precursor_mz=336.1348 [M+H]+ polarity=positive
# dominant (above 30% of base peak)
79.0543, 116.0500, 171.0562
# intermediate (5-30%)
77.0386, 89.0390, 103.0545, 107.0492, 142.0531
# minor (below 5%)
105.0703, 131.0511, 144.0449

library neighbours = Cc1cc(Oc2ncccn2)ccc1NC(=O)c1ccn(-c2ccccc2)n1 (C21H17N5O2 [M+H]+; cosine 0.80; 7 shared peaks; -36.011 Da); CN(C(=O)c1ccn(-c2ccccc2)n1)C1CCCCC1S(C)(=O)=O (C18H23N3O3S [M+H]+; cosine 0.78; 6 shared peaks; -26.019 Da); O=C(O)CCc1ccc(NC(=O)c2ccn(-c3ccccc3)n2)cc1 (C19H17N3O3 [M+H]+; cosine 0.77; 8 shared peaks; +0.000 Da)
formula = C19H17N3O3
fragments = 171.0562 C10H7N2O+, 142.0531 C9H6N2+, 116.0500 C8H6N+, 103.0545 C8H7+, 89.0390 C7H5+, 79.0543 C6H7+, 77.0386 C6H5+
smiles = O=C(O)CC(NC(=O)c1ccn(-c2ccccc2)n1)c1ccccc1
instrument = Bruker timsTOF Pro 2
collision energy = 60 eV
ccs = 182.0
